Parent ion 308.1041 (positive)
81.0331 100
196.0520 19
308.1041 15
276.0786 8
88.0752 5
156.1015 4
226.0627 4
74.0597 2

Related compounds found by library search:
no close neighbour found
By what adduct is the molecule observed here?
[M+H]+
Formulas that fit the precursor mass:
C10H13N9OS (+1.5 ppm), C14H20ClF2NS (-1.6 ppm), C16H18ClNO3 (-2.3 ppm), C9H17F4N3O2S (-3.1 ppm); 23 CHNOPSFCl formulas within 5 ppm
Write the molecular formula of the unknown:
C16H18ClNO3
Determine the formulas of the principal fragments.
276.0786 C15H15ClNO2+, 196.0520 C10H11ClNO+, 81.0331 C5H5O+
Which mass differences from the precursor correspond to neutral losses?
CH4O (methanol) to 276.0786
Structure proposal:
COCCN(Cc1ccoc1)C(=O)Cc1ccccc1Cl
Which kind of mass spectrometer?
Orbitrap ID-X
Energy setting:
NCE 15
